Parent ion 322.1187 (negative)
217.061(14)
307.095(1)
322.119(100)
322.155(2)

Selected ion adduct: [M-H]-. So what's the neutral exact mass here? 323.1270. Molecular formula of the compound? C18H17N3O3. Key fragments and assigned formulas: 217.061 C11H9N2O3-. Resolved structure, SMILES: COc1ccc2c(=O)c(C(=O)NCCc3ccccn3)c[nH]c2c1. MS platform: Orbitrap ID-X. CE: 20% (normalized).
